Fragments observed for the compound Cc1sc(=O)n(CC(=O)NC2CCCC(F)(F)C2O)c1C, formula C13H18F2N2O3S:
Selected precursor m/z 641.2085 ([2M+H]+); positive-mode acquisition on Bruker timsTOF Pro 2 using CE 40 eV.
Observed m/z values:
<pre>
114.036; 0.15
142.031; 0.08
170.027; 1.00 = C7H8NO2S+
</pre>
Ion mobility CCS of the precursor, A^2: 229.0
